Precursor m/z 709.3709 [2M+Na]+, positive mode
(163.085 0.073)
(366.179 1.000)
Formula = C19H25N3O3
Fragments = 366.179 C19H25N3NaO3+; 163.085 C7H12N2NaO+
Smiles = COc1cccc(C2CC2CNC(=O)N2CC(N3CCCC3=O)C2)c1
Instrument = Bruker timsTOF Pro 2
Collision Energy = stepped 20/40/60 eV
Ccs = 256.2
